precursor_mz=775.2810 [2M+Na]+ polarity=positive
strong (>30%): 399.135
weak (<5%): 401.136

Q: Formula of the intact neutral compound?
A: C19H24N2O4S
Q: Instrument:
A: Bruker timsTOF Pro 2
Q: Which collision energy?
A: 20 eV
Q: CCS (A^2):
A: 274.8
